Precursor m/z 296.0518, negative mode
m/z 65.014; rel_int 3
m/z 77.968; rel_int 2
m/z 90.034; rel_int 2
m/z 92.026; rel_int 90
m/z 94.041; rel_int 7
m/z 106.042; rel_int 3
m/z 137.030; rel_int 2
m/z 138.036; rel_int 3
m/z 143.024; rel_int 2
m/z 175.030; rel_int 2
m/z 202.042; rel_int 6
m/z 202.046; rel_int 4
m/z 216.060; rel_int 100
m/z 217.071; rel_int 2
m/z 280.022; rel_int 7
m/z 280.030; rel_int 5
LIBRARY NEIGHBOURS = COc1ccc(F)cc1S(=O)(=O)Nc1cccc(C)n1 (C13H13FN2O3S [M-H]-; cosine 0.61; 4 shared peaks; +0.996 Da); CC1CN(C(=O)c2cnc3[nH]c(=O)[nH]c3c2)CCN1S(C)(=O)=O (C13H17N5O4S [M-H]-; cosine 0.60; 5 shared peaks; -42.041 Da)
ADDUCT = [M-H]-
CANDIDATE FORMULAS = C10H17FNO4PS (-3.1 ppm), C12H15N3O2S2 (-5.0 ppm), C13H5F2N7 (+5.5 ppm), C10H9F2N7S (-5.9 ppm), C10H12ClN7S (+9.2 ppm); 53 CHNOPSFCl formulas within 10 ppm
FORMULA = C12H15N3O2S2
SMILES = CC(C)(C)c1ccc(S(=O)(=O)Nc2ncccn2)s1
NAME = 5-tert-butyl-N-(pyrimidin-2-yl)thiophene-2-sulfonamide
INSTRUMENT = Bruker timsTOF Pro 2
COLLISION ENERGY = 60 eV
CCS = 169.5
